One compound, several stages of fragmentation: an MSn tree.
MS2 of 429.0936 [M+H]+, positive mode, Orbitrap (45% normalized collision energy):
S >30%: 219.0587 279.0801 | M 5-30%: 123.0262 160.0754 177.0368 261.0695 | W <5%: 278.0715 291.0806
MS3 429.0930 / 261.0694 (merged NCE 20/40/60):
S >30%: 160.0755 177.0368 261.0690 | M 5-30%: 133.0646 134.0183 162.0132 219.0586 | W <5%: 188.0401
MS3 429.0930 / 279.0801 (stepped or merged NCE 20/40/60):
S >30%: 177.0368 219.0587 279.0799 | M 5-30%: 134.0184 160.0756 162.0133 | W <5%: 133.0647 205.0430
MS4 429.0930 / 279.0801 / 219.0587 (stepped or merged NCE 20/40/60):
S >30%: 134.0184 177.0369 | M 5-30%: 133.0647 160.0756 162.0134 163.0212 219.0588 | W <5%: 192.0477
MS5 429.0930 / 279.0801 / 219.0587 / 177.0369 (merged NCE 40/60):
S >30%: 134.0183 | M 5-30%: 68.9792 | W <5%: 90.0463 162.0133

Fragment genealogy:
C21H21N2O4S2+, minus C8H8O2S gives C13H13N2O2S+
C21H21N2O4S2+, minus C8H6OS gives C13H15N2O3S+, minus C2H4O2 gives C11H11N2OS+, minus CH2N2 gives C10H9OS+
1. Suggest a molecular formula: C21H20N2O4S2
2. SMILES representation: COc1ccc(-c2nc(NC(=O)CSc3ccccc3)sc2CCC(=O)O)cc1
